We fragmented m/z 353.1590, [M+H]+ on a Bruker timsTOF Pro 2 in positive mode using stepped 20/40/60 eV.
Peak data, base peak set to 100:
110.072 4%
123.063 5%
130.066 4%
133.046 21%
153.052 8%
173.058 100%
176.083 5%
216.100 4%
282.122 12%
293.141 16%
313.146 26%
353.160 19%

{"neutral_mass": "352.1511", "formula": "C17H19F3N4O", "smiles": "C(NC1CCN(c2cnn(C)c2)C1=O)c1ccc(C(F)(F)F)cc1C"}
